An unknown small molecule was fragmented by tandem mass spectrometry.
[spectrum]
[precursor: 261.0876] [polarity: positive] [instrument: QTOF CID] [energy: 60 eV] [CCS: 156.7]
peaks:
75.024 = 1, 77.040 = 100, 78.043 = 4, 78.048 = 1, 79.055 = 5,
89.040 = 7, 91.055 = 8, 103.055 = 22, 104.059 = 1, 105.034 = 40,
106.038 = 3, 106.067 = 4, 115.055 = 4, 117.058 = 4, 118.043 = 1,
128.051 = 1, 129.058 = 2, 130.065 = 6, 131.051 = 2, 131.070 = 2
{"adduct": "[M+H]+", "diagnostic_ions": "77.040 = phenyl", "formula": "C13H12N2O4", "rdbe": "9", "name": "carbamoylmethyl 3-methyl-5-phenyl-1,2-oxazole-4-carboxylate", "smiles": "Cc1noc(-c2ccccc2)c1C(=O)OCC(N)=O"}
